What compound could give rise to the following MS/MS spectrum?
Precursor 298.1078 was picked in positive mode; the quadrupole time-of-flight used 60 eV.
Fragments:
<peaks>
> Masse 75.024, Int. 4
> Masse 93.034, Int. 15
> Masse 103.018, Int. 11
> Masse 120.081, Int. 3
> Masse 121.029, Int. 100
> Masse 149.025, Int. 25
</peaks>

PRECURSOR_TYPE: [M+H]+
Molecular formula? C17H15NO4
Give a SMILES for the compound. Cc1ccc2c(c1)OCCN2C(=O)c1cccc(C(=O)O)c1
